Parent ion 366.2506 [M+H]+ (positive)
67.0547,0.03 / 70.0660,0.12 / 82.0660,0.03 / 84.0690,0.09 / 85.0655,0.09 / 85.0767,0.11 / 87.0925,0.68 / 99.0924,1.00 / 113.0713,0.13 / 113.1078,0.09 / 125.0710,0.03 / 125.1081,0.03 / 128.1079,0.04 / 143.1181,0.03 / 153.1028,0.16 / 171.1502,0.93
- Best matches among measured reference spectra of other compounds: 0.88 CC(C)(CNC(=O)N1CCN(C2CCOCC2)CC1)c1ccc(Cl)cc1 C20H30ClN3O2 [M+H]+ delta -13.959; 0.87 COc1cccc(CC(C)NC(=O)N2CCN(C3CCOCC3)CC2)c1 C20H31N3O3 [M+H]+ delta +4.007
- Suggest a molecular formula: C18H31N5O3
- Ion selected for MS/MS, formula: C18H32N5O3+
- Fragmentation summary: 171.1502 C9H19N2O+; 153.1028 C8H13N2O+; 113.1078 C6H13N2+; 113.0713 C5H9N2O+; 99.0924 C5H11N2+; 87.0925 C4H11N2+; 85.0767 C4H9N2+; 70.0660 C4H8N+
- Unsaturation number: 6
- Structure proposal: CC(C)c1noc(CCCNC(=O)N2CCN(C3CCOCC3)CC2)n1
- Which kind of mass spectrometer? Bruker timsTOF Pro 2
- CE: 60 eV
- CCS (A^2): 181.9
